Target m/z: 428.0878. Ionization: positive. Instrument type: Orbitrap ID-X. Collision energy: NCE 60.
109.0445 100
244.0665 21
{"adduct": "[M+H]+", "formula": "C21H15F2N3O3S", "smiles": "O=S(=O)(NCc1ccc(F)cc1)c1ccccc1-c1nc(-c2ccc(F)cc2)no1", "name": "2-[3-(4-FLUOROPHENYL)-1,2,4-OXADIAZOL-5-YL]-N-[(4-FLUOROPHENYL)METHYL]BENZENE-1-SULFONAMIDE"}
